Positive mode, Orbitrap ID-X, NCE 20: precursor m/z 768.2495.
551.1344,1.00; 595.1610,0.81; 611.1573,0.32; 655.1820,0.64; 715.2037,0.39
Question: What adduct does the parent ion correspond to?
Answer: [M+NH4]+
Question: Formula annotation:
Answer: C38H38O16
Question: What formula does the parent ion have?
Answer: C38H42NO16+
Question: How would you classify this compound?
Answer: Lignans, neolignans and related compounds
Question: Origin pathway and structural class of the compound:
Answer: Polyketides / Polycyclic aromatic polyketides
Question: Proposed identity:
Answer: Julichrome Q3-3
Question: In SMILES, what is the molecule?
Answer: CC(=O)OC(C)C1C(C)(O)CC(=O)C23OC12C(=O)c1ccc(-c2ccc4c(c2O)C(O)C25OC2(C4=O)C(C(C)OC(C)=O)C(C)(O)CC5=O)c(O)c1C3O
